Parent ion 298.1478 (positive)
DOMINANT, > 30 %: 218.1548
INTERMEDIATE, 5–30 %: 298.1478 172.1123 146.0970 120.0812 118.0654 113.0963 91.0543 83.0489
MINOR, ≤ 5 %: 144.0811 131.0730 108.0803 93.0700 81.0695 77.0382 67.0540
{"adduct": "[M+H]+", "neutral_mass": "297.1399", "formula": "C15H23NO3S", "fragments": "218.1548 C14H20NO+; 120.0812 C8H10N+; 83.0489 C5H7O+", "diagnostic_ions": "91.0543 = benzyl/tropylium, 77.0382 = phenyl", "smiles": "CS(=O)(=O)Cc1ccccc1NCCC1CCOCC1", "instrument": "Bruker timsTOF Pro 2", "collision_energy": "stepped 20/40/60 eV", "ccs": "167.7"}
